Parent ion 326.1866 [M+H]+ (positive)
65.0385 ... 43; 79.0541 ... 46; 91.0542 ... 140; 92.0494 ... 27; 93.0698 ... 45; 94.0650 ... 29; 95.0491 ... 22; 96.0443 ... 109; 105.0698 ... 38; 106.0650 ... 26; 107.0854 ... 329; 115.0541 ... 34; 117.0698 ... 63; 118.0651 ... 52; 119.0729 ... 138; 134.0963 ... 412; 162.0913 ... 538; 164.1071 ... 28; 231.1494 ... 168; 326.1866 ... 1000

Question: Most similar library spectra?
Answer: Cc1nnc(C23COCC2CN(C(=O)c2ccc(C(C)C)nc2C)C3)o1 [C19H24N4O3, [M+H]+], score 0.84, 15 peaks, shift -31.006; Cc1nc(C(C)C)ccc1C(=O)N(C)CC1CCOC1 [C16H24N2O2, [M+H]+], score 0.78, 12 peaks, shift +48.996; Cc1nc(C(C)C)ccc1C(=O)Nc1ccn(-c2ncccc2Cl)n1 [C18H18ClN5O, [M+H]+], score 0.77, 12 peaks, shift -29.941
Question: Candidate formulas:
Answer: C19H23N3O2 (+0.9 ppm), C12H23N9S (-1.2 ppm), C9H24FN9OS (-4.7 ppm); 15 CHNOPSFCl formulas within 5 ppm
Question: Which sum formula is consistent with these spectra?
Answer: C19H23N3O2
Question: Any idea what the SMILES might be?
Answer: Cc1nc(C(C)C)ccc1C(=O)N1CCC(Oc2ccccn2)C1
Question: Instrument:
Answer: Orbitrap ID-X, MSn scans merged into one pseudo-MS2
Question: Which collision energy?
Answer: NCE 15/20/30/40/60 merged
